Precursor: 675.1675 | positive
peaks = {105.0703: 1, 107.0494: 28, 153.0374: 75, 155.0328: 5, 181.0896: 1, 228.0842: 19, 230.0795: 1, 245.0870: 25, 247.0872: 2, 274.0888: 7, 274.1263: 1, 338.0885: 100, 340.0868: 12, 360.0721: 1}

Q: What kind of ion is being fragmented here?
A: [2M+H]+
Q: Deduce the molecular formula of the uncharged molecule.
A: C16H19NO3S2
Q: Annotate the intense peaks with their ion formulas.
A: 338.0885 C16H20NO3S2+; 274.0888 C15H16NO2S+; 228.0842 C14H14NS+; 153.0374 C8H9OS+
Q: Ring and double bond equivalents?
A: 8
Q: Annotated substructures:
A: sulfone; aniline nitrogen; benzene ring
Q: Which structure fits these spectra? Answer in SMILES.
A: CCS(=O)(=O)c1ccccc1NCc1ccc(S(C)=O)cc1
Q: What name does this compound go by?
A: 2-(ethanesulfonyl)-N-[(4-methanesulfinylphenyl)methyl]aniline
Q: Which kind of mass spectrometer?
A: Bruker timsTOF Pro 2
Q: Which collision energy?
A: 20/40/60 eV combined
Q: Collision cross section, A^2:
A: 237.8
